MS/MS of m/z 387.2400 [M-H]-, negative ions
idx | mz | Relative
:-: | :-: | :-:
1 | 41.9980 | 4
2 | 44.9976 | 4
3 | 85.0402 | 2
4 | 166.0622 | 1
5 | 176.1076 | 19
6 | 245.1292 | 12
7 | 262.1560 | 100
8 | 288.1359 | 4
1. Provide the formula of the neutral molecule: C21H32N4O3
2. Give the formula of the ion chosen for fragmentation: C21H31N4O3-
3. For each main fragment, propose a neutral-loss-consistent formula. 288.1359 C15H18N3O3-; 262.1560 C14H20N3O2-; 245.1292 C14H17N2O2-; 176.1076 C11H14NO-; 41.9980 CNO-
4. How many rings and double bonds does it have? 8
5. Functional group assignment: amide, urea, benzene ring
6. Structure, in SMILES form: CC(C)(C)C(=O)Nc1ccc(C(=O)NCCNC(=O)NC2CCCCC2)cc1
7. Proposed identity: N-(2-(3-cyclohexylureido)ethyl)-4-pivalamidobenzamide
8. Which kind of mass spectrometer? Orbitrap ID-X
9. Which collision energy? 45% (normalized)
